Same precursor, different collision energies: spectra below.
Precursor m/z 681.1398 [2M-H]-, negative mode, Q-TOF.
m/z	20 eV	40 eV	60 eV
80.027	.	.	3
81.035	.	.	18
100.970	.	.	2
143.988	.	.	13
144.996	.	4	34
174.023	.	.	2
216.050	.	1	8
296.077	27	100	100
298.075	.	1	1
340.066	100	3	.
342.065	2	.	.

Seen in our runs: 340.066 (C15H15FNO5S-) tops the low-energy scan, 296.077 (C14H15FNO3S-) tops the high-energy scan.
1. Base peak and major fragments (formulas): 340.066 C15H15FNO5S-; 296.077 C14H15FNO3S-; 144.996 C5H5O3S-
2. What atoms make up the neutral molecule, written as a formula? C15H16FNO5S
3. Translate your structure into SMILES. N(C)(C(C)c1ccc(F)cc1)S(=O)(=O)c1cc(C(=O)O)oc1C
4. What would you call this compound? 4-{[1-(4-fluorophenyl)ethyl](methyl)sulfamoyl}-5-methylfuran-2-carboxylic acid
